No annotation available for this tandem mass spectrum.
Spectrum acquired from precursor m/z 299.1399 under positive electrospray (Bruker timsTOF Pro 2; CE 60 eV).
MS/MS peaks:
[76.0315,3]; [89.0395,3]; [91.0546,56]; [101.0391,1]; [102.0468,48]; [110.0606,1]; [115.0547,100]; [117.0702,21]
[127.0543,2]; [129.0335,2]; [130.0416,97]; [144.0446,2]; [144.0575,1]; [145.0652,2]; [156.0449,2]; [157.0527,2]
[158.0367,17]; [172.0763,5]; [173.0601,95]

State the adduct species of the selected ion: [M+H]+. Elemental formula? C17H18N2O3. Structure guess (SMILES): CCc1ccc2occ(C(=O)NCc3oc(C)nc3C)c2c1. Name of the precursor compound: N-[(2,4-dimethyl-1,3-oxazol-5-yl)methyl]-5-ethyl-1-benzofuran-3-carboxamide.
